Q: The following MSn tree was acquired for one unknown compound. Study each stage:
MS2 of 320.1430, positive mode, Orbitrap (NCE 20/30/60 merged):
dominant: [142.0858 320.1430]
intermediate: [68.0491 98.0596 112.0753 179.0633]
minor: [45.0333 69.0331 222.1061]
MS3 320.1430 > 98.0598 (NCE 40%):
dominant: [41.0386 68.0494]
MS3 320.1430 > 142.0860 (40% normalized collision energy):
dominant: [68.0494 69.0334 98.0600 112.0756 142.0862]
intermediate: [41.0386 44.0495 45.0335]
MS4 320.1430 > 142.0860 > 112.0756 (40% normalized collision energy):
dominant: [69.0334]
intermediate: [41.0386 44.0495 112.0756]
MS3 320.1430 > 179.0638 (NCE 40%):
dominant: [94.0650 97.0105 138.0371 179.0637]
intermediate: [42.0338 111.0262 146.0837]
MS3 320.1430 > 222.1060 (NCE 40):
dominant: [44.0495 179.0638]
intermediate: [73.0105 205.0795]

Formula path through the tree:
C16H22N3O2S+ -(C11H14N2OS)-> C5H8NO+
C16H22N3O2S+ -(C9H10N2S)-> C7H12NO2+ -(CH2O)-> C6H10NO+
C16H22N3O2S+ -(C7H11NO2)-> C9H11N2S+
C16H22N3O2S+ -(C5H6O2)-> C11H16N3S+
{"adduct": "[M+H]+", "formula": "C16H21N3O2S", "smiles": "Cc1nn(CCNC(=O)C2CCOC2)c(C)c1-c1cccs1"}
